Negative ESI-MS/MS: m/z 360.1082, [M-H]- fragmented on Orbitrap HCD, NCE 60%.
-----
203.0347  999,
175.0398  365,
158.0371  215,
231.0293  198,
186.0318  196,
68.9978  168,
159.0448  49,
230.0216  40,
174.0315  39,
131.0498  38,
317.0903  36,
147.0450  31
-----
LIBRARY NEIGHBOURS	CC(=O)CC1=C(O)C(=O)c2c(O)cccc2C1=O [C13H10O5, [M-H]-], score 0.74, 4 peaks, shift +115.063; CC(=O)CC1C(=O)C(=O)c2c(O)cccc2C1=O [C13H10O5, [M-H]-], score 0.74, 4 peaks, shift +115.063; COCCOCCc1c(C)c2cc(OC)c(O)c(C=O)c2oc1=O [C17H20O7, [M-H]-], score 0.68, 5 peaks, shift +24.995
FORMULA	C18H19NO7
FRAGMENTS	203.0347 C11H7O4-, 175.0398 C10H7O3-, 158.0371 C10H6O2-
GROUPS	amide, aldehyde, phenol, methoxy, benzene ring, morpholine
SMILES	COc1cc2c(C)c(CC(=O)N3CCOCC3)c(=O)oc2c(C=O)c1O
NAME	7-Hydroxy-6-methoxy-4-methyl-3-(2-morpholino-2-oxoethyl)-2-oxo-2H-chromene-8-carbaldehyde
